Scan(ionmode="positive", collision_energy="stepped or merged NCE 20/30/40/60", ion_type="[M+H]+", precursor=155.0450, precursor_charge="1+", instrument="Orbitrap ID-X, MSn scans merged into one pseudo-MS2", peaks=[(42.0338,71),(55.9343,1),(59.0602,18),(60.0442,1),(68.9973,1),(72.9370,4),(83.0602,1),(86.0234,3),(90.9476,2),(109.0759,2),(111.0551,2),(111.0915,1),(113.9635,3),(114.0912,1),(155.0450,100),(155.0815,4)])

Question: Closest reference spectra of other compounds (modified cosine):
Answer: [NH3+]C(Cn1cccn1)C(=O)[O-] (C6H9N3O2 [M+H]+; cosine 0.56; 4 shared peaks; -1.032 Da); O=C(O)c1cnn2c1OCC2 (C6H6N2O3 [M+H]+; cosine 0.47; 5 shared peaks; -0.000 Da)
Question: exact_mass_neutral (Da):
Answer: 154.0378
Question: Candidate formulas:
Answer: C4H8F2N2S (+0.6 ppm), C6H6N2O3 (-0.8 ppm)
Question: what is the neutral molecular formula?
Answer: C6H6N2O3
Question: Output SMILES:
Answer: OC(=O)c1cc(=O)n(C)cn1
